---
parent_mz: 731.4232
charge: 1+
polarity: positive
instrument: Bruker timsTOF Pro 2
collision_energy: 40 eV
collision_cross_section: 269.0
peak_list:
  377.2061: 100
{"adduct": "[2M+Na]+", "neutral_mass": "354.2168", "formula": "C19H26N6O", "fragments": "377.2061 C19H26N6NaO+"}
